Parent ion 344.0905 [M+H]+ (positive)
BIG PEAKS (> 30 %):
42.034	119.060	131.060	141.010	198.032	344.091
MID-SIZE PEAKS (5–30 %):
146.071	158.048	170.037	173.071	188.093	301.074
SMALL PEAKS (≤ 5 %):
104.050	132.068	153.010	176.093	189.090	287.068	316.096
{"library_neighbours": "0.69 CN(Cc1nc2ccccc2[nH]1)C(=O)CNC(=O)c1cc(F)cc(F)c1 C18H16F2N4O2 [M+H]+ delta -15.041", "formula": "C16H14ClN5O2", "fragments": "198.032 C9H9ClNO2+; 188.093 C9H10N5+; 170.037 C8H9ClNO+; 141.010 C7H6ClO+; 42.034 C2H4N+", "smiles": "O=C(COc1ccc(Cl)cc1)NCc1nnnn1-c1ccccc1", "instrument": "Orbitrap ID-X", "collision_energy": "NCE 20%"}
